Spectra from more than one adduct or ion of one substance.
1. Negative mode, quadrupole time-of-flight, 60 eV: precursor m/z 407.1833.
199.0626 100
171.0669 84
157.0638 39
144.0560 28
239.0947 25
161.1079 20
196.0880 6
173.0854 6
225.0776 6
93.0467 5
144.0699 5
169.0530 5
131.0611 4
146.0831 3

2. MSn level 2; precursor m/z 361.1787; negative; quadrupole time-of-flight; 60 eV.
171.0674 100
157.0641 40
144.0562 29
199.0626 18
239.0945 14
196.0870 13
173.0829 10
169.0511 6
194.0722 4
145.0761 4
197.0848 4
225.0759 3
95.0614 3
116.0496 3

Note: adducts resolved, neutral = 362.1851 from 407.1833 as [M+HCOO]-; 362.1860 from 361.1787 as [M-H]-.
{"formula": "C20H22N6O", "fragments": "from the [M+HCOO]- precursor, 239.0947 C13H11N4O-, 199.0626 C10H7N4O-, 171.0669 C9H7N4-, 161.1079 C10H13N2-, 144.0560 C8H6N3-", "smiles": "Cn1nccc1C12CCC(C1)C2C(=O)NCc1cccc(-c2nnc[nH]2)c1"}
